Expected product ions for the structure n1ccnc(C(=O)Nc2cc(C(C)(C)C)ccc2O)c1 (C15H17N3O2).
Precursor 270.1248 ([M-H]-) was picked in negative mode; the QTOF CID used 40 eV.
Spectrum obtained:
+++ (30-100%): 174.0557 [C10H8NO2-] / 175.0634 [C10H9NO2-] / 190.0870 [C11H12NO2-]. ++ (5-30%): 158.0610 [C10H8NO-] / 159.0676 [C10H9NO-] / 174.0921 [C11H12NO-].
